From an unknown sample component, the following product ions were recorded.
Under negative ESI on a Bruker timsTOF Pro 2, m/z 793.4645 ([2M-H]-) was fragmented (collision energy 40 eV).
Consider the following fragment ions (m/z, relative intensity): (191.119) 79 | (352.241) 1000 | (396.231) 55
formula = C23H31N3O3
smiles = Cc1nn(CC(C)C)c(C)c1CC(=O)N1CCC(C(=O)O)(c2ccccc2)CC1
